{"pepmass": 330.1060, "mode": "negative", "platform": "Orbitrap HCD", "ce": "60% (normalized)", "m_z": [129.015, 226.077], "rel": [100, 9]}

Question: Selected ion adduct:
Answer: [M-H]-
Question: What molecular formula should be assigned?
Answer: C17H15F2N3O2
Question: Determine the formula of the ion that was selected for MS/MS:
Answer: C17H14F2N3O2-
Question: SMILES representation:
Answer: CCn1c(NC(=O)COc2ccc(F)cc2F)nc2ccccc21
